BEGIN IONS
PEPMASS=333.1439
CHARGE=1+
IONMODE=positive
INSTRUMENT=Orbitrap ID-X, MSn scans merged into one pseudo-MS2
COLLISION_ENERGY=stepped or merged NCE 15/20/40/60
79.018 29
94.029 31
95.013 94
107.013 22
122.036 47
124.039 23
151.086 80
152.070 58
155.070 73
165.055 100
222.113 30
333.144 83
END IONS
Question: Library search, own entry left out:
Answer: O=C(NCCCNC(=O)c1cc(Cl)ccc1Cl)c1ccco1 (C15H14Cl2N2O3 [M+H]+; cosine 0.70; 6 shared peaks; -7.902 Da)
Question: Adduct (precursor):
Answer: [M+H]+
Question: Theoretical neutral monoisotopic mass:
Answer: 332.1372
Question: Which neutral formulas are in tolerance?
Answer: C14H24ClF3O3 (0.0 ppm), C13H24F3O4P (+0.6 ppm), C17H20N2O5 (-1.8 ppm), C10H20N8O3S (-3.9 ppm); 28 CHNOPSFCl formulas within 5 ppm
Question: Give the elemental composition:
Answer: C17H20N2O5
Question: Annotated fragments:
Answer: 165.055 C9H9O3+; 151.086 C8H11N2O+; 95.013 C5H3O2+
Question: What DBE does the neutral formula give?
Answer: 9
Question: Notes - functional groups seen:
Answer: amide, methoxy, benzene ring, furan
Question: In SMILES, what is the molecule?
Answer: COc1cc(OC)cc(C(=O)NCCCNC(=O)c2ccco2)c1
